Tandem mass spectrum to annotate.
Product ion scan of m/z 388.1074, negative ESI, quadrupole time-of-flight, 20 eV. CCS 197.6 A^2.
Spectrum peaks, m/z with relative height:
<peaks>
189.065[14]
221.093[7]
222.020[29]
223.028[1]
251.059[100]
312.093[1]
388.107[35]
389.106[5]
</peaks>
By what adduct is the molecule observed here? [M-H]-
Ion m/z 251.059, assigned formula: C12H12ClN2O2-
Molecular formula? C19H20ClN3O4
How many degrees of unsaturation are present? 11
Structure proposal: CCN(CC(=O)NCc1ccc(Cl)cc1)C(=O)c1cccc(C(=O)OC)n1
